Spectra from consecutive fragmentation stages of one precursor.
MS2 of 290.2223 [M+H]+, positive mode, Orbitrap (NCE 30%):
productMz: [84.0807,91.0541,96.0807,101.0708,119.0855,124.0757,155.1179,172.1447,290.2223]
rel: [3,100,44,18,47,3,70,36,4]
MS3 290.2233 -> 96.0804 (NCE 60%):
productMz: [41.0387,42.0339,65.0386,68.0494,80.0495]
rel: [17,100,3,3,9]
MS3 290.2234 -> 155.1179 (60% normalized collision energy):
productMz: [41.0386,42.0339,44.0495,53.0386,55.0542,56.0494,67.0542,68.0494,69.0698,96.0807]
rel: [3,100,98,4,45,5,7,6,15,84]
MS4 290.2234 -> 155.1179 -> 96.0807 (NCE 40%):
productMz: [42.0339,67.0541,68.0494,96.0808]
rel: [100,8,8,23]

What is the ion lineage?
C17H28N3O+ -(C11H18N2O)-> C6H10N+
C17H28N3O+ -(C9H13N)-> C8H15N2O+ -(C2H5NO)-> C6H10N+
formula: C17H27N3O
smiles: CCC(NC1CCN(CC(=O)NC)CC1)c1ccccc1
